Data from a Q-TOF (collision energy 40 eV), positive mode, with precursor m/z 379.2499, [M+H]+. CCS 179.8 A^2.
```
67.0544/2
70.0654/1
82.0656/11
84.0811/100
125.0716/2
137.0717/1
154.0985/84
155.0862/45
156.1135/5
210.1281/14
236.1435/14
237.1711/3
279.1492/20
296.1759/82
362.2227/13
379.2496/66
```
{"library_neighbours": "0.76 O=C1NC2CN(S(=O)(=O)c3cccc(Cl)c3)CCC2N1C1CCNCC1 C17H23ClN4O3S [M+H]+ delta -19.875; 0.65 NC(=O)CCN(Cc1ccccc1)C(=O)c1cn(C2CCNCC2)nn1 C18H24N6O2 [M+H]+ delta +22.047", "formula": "C23H30N4O", "precursor_ion": "C23H31N4O+", "smiles": "O=C1NC2CN(CCc3ccc4ccccc4c3)CCC2N1C1CCNCC1"}
